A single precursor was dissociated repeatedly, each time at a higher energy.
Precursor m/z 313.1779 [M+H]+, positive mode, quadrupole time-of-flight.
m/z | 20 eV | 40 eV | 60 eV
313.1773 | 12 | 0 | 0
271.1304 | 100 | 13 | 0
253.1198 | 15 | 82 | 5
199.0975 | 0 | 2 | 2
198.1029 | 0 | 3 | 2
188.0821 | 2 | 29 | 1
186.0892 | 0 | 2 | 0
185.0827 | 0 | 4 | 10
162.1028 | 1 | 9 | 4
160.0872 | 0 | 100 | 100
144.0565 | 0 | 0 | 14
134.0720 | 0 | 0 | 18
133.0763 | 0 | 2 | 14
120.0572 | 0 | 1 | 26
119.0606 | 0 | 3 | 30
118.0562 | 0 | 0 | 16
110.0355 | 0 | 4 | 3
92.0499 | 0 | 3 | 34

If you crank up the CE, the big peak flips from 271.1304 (C13H15N6O+) to 160.0872 (C9H10N3+).
FRAGMENTS	271.1304 C13H15N6O+, 253.1198 C13H13N6+, 188.0821 C10H10N3O+, 185.0827 C10H9N4+, 160.0872 C9H10N3+, 144.0565 C8H6N3+, 134.0720 C7H8N3+, 120.0572 C6H6N3+
FORMULA	C16H20N6O
SMILES	Cc1cc(C(=O)Nc2ccnn2C(C)C)c2c(C)nn(C)c2n1
